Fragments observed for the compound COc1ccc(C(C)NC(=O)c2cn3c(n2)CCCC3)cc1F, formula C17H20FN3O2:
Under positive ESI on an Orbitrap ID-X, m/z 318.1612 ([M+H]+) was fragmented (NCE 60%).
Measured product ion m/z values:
| ProductMz | I |
| ---: | ---: |
| 167.0819 | 100.0 |
| 153.0713 | 90.8 |
| 138.0478 | 64.9 |
| 103.0543 | 44.9 |
| 121.0450 | 12.5 |
| 105.0700 | 8.2 |
| 109.0450 | 7.2 |
| 123.0607 | 6.9 |
| 95.0492 | 6.5 |
| 118.0415 | 6.0 |
| 91.0543 | 4.9 |
| 133.0650 | 4.6 |
| 79.0543 | 4.0 |
| 125.0396 | 3.7 |
| 149.0713 | 3.5 |
| 110.0528 | 3.1 |
| 137.0400 | 2.5 |
| 97.0449 | 2.2 |
| 129.0448 | 2.0 |
